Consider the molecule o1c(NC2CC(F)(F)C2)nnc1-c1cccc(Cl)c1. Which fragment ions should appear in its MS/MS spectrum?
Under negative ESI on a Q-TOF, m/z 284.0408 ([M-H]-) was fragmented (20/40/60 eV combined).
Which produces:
Big peaks, 30-100%: 91.030 244.028 [C12H7ClN3O-] 264.034 [C12H8ClFN3O-]
Mid-size peaks, 5-30%: 111.035 132.019 [C6H2N3O-] 151.007 [C7H4ClN2-] 151.010 152.024 [C9H2N3-] 152.028 179.001 [C8H4ClN2O-]
Small peaks, 0-5%: 64.018 [C4H2N-] 65.014 132.024 178.997
Ion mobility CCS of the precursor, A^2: 162.3
